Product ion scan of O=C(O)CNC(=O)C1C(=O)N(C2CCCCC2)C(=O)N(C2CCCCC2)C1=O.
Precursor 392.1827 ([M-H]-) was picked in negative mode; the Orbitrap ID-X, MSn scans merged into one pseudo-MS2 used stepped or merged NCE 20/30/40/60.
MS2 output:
large (above 30% of base peak): 122.0972 [C8H12N-], 291.1702 [C16H23N2O3-]. medium (5-30%): 100.0035 [C3H2NO3-], 209.0924 [C10H13N2O3-], 223.1808 [C13H23N2O-]. small (below 5%): 40.0190 [C2H2N-], 41.9982 [CNO-], 54.0344 [C3H4N-], 392.1814 [C19H26N3O6-].
